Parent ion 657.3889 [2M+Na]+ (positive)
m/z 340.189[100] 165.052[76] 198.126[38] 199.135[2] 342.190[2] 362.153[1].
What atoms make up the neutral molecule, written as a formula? C19H27NO3. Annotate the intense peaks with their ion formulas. 340.189 C19H27NNaO3+, 198.126 C12H17NNa+, 165.052 C7H10NaO3+. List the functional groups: carboxylic acid; amide; benzene ring; pyrrolidine. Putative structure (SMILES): CC(C)(CC(=O)O)CC(=O)N1CC(C)(C)CC1c1ccccc1. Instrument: Bruker timsTOF Pro 2. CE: 60 eV. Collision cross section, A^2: 253.9.
